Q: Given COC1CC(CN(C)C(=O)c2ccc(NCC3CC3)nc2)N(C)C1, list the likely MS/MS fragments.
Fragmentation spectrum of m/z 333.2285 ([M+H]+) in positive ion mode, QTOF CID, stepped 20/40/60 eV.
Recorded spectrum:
Abundant (>30%): 175.0879, 333.2288
Less abundant (5-30%): 121.0405, 128.1080, 133.0406, 106.0534
Low abundance (<5%): 147.0567, 146.0613, 93.0454
